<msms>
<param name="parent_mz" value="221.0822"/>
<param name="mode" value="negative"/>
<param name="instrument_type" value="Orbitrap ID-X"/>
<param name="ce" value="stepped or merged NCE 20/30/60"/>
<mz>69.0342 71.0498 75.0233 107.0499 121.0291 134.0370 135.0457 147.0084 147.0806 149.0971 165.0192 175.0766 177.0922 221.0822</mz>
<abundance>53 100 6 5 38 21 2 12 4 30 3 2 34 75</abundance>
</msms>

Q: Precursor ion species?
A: [M-H]-
Q: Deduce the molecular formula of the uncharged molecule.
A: C12H14O4
Q: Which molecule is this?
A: Monobutyl phthalate
Q: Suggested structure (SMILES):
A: CCCCOC(=O)c1ccccc1C(=O)O
Q: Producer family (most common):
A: Formicidae
